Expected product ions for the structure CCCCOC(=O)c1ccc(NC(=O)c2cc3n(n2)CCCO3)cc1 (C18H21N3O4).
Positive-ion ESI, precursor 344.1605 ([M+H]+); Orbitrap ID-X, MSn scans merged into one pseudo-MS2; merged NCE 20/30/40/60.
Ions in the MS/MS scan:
[151.050, 100] "C7H7N2O2+"; [169.061, 80]; [68.013, 34]; [95.024, 12] "C4H3N2O+"; [67.029, 11] "C3H3N2+"
[93.045, 8] "C5H5N2+"; [107.049, 8] "C7H7O+"; [344.159, 5] "C18H22N3O4+"
